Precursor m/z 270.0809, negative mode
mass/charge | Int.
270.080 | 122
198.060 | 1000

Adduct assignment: [M-H]-. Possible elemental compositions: C12H17NO4S (+1.3 ppm), C9H16ClF2N3O2 (-6.4 ppm), C16H9N5 (+8.8 ppm), C11H20Cl2FNO (-8.9 ppm); 23 CHNOPSFCl formulas within 10 ppm. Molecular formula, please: C12H17NO4S. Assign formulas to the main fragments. 198.060 C9H12NO2S-. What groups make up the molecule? carboxylic acid, sulfonamide, benzene ring. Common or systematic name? 3-(2,4,6-trimethylbenzenesulfonamido)propanoic acid. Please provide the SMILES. Cc1cc(C)c(S(=O)(=O)NCCC(=O)O)c(C)c1. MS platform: Bruker timsTOF Pro 2. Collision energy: 20 eV. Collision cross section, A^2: 160.8.
